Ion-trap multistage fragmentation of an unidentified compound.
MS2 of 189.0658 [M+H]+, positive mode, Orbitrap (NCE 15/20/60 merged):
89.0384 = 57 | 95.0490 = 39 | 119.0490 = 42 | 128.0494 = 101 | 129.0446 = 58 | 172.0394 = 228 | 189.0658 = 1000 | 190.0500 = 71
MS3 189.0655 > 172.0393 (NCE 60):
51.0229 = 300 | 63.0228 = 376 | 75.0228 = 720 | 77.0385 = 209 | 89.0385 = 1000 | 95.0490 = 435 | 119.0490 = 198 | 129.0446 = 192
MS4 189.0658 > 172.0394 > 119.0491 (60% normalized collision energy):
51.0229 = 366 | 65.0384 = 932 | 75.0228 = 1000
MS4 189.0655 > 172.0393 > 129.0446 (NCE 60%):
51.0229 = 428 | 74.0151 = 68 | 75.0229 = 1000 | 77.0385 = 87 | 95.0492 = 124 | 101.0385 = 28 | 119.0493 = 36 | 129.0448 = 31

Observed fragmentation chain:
C10H9N2O2+ -(H3N)-> C10H6NO2+
1. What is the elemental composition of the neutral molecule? C10H8N2O2
2. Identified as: 1-aminoisoquinoline-6-carboxylic acid
3. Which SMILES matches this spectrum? Nc1nccc2cc(C(=O)O)ccc12
